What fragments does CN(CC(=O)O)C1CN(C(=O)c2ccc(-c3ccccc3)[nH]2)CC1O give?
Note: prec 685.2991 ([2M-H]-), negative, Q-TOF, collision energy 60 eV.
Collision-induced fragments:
298.156	100
342.145	82
173.092	41
280.145	26
253.097	21
199.086	13
142.065	8
CCS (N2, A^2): 252.1
